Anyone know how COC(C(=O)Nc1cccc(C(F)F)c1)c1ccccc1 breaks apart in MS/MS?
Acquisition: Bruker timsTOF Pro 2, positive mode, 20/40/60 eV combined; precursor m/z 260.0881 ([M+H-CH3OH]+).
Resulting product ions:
MEDIUM (5 to 30%) | 154.047,180.082,260.089,104.050
STRONG (over 30%) | 182.042,127.036,232.094,132.045
